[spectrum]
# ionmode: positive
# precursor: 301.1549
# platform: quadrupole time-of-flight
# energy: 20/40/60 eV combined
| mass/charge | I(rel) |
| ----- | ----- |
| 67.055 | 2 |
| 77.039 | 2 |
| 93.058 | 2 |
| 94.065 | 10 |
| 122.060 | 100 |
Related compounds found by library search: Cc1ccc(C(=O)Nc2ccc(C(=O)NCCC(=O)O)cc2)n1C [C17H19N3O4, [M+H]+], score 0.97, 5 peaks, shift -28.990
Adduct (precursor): [M+H]+
Formula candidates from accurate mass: C17H20N2O3 (+0.8 ppm), C14H21FN2O4 (-3.0 ppm), C12H21ClN6O (+3.6 ppm), C10H25N2O6P (+8.7 ppm); 33 CHNOPSFCl formulas within 10 ppm
Formula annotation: C17H20N2O3
Determine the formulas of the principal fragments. 122.060 C7H8NO+, 94.065 C6H8N+
Which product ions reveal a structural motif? 77.039 = phenyl
Library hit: ethyl (2R)-2-[(3,5-dimethyl-1H-pyrrol-2-yl)formamido]-2-phenylacetate
2D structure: CCOC(=O)C(NC(=O)c1[nH]c(C)cc1C)c1ccccc1
